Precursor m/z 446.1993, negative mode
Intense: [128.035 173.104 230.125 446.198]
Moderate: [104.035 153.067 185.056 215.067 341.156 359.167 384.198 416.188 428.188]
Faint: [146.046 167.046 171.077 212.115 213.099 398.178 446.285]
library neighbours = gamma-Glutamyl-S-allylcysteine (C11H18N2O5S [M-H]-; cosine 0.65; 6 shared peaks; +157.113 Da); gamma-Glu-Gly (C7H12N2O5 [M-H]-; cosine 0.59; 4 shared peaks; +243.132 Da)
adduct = [M-H]-
neutral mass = 447.2078
formula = C16H29N7O8
smiles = NC(N)=NCCCC(N)C(=O)NCC(=O)NC(CCC(=O)O)C(=O)NC(CO)C(=O)O
name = Arg-gly-glu-ser
instrument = Orbitrap ID-X
collision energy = 30% (normalized)
